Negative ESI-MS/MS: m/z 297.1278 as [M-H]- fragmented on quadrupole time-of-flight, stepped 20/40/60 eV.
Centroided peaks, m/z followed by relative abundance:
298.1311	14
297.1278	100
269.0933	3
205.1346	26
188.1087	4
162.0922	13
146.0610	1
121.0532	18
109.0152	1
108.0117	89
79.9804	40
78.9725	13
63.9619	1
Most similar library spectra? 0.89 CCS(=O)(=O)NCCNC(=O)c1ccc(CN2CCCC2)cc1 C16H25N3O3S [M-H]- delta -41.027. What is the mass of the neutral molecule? 298.1351. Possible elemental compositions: C14H22N2O3S (-0.1 ppm), C9H23ClN6OS (+2.7 ppm), C10H18N8OS (+8.9 ppm); 33 CHNOPSFCl formulas within 10 ppm. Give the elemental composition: C14H22N2O3S. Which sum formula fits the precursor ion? C14H21N2O3S-. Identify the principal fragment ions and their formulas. 205.1346 C12H17N2O-; 121.0532 C7H7NO-; 108.0117 C2H6NO2S-; 79.9804 H2NO2S-; 78.9725 HNO2S-. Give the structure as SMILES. CCS(=O)(=O)NCCN1CC(C)Oc2ccc(C)cc21.
